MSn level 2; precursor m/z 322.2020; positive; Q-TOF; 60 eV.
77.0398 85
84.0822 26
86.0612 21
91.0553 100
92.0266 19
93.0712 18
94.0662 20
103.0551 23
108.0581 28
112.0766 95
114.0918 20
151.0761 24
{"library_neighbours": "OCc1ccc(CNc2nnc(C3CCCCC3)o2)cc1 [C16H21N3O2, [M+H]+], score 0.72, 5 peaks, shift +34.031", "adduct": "[M+H]+", "neutral_mass": "321.1940", "formula": "C18H27NO4", "smiles": "COc1cccc(OCCN2CCOCC2C2CCCC2O)c1"}
